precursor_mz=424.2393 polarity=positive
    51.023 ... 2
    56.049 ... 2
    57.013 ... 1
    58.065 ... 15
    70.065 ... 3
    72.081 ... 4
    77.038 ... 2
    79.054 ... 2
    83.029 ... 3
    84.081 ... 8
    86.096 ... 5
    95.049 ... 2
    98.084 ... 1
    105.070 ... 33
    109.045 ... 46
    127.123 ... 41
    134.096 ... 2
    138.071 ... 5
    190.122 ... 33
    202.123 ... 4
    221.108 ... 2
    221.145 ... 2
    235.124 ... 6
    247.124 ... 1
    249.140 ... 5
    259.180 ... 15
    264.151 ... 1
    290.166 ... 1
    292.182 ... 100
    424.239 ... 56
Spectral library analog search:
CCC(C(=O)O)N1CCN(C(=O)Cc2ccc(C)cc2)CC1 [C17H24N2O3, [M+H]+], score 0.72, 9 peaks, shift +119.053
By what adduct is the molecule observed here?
[M+H]+
MolecularFormula:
C25H30FN3O2
Formula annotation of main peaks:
292.182 C16H23FN3O+; 259.180 C16H23N2O+; 190.122 C12H16NO+; 127.123 C7H15N2+; 109.045 C7H6F+; 105.070 C8H9+; 84.081 C5H10N+; 58.065 C3H8N+
Name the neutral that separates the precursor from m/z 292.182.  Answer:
C9H8O
Characteristic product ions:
109.045 = fluorobenzyl
Can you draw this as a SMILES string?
Cc1cccc(CC(=O)N2CCCN(C3CCN(Cc4ccc(F)cc4)C3=O)CC2)c1
Assigned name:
1-[(4-FLUOROPHENYL)METHYL]-3-{4-[2-(3-METHYLPHENYL)ACETYL]-1,4-DIAZEPAN-1-YL}PYRROLIDIN-2-ONE
MS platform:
Orbitrap ID-X, MSn scans merged into one pseudo-MS2
Energy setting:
stepped or merged NCE 20/30/40/60
